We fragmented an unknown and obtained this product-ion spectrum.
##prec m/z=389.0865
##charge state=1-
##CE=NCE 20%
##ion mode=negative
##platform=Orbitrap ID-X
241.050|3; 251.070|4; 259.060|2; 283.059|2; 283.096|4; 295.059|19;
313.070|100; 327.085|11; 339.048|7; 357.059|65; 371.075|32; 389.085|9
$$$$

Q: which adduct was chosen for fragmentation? [M-H]-. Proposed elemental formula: C19H18O9. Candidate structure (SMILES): COCc1c(O)c(C(=O)O)c(C)c2c1OC(=O)c1c(C)cc(O)c(CO)c1O2.
